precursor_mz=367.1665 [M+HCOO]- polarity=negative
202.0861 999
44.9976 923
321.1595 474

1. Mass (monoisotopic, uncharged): 322.1681
2. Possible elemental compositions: C12H24ClFN6O (-0.4 ppm), C20H22N2O2 (+0.5 ppm), C10H20F2N8O2 (+1.8 ppm), C14H28Cl2N4 (-2.5 ppm), C17H23FN2O3 (-3.0 ppm); 14 CHNOPSFCl formulas within 5 ppm
3. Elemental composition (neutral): C20H22N2O2
4. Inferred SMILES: Cc1ccc(N2CC(C(=O)NC(C)c3ccccc3)CC2=O)cc1
5. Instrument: Orbitrap ID-X
6. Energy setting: NCE 15
